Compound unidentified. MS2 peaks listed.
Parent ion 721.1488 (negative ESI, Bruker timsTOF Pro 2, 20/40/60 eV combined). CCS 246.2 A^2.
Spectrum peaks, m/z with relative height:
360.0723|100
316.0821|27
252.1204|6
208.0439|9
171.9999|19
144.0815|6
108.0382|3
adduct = [2M-H]-
formula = C18H16FNO4S
smiles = Cc1cc(F)c(S(=O)(=O)N2CC3(CC3)c3ccccc32)cc1C(=O)O
name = 5-({1',2'-dihydrospiro[cyclopropane-1,3'-indol]-1'-yl}sulfonyl)-4-fluoro-2-methylbenzoic acid
